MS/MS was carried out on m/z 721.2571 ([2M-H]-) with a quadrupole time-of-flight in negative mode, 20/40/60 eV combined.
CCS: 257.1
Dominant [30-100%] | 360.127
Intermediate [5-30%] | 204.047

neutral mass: 361.1326
formula: C19H20FNO5
fragments: 204.047 C11H7FNO2-
smiles: O=C(NCC(C(=O)O)C1CCOCC1)c1ccc(-c2ccc(F)cc2)o1
name: 3-{[5-(4-fluorophenyl)furan-2-yl]formamido}-2-(oxan-4-yl)propanoic acid
